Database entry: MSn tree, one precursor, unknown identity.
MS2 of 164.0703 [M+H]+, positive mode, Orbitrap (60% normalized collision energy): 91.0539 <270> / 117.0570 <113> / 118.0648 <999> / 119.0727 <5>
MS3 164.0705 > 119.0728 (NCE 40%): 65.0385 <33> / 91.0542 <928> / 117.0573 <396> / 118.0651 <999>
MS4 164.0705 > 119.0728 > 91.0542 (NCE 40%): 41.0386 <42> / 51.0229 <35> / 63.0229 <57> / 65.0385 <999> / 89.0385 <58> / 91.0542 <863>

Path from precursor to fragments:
C9H10NO2+ -(CHO2)-> C8H9N+ -(CH2N)-> C7H7+
1. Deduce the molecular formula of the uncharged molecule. C9H9NO2
2. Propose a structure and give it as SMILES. O=C(O)C1Cc2ccncc2C1
